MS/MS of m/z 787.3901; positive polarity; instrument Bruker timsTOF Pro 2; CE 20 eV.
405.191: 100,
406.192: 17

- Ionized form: [2M+Na]+
- Based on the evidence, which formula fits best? C21H26N4O3
